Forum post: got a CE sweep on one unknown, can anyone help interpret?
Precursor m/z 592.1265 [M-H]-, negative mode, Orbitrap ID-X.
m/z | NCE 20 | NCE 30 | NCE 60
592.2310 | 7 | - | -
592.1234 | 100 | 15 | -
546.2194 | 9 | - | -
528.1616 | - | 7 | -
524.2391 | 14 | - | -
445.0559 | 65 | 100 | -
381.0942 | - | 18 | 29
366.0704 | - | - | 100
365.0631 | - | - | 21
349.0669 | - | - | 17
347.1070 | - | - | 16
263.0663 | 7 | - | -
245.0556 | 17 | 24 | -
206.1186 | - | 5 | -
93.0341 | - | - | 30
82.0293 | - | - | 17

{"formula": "C34H27NO5S2", "smiles": "COc1ccc(C(=O)c2ccccc2-c2ccc3c(c2)S(=O)(=O)Cc2cc(C(=O)NCc4ccc(C)cc4)sc2-3)cc1"}
